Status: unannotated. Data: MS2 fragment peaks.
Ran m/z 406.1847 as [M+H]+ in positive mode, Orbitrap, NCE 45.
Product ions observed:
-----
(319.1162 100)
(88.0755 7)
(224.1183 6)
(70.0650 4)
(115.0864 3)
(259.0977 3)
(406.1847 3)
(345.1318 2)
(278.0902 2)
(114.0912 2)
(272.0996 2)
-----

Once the [M+H]+ adduct is accounted for, M = 406.1847 - 1.0073 = 405.1774 Da.
Accurate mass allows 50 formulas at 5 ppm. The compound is C20H22F3N5O (-0.5 ppm, 11 rings plus double bonds).
Candidate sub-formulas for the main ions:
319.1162 C16H14F3N4+, loss of C4H9NO
115.0864 C5H11N2O+, loss of C15H12F3N3
88.0755 C4H10NO+, loss of C16H13F3N4
70.0650 C4H8N+, loss of C16H15F3N4O
Assigned: 2-(4-(5-methyl-3-phenyl-2-(trifluoromethyl)pyrazolo[1,5-a]pyrimidin-7-yl)piperazin-1-yl)ethanol / C20H22F3N5O / Cc1cc(N2CCN(CCO)CC2)n2nc(C(F)(F)F)c(-c3ccccc3)c2n1
